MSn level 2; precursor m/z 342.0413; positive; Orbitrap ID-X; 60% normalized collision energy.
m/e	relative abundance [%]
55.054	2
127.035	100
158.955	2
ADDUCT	[M+H]+
NEUTRAL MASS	341.0339
FORMULA	C14H14BrF2N3
FRAGMENTS	127.035 C7H5F2+
SMILES	Fc1ccc(CN2CC(Cn3cc(Br)cn3)C2)cc1F
